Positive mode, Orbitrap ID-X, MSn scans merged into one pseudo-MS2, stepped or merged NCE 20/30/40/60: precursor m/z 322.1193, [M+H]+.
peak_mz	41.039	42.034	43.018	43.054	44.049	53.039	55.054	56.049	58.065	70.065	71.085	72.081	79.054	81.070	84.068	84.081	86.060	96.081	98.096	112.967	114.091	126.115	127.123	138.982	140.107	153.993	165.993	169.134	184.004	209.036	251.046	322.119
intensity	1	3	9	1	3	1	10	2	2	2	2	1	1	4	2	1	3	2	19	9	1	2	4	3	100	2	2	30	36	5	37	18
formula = C13H18F3N3OS
smiles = CC(=O)N1CCN(Cc2ncc(C(F)(F)F)s2)C(C)(C)C1
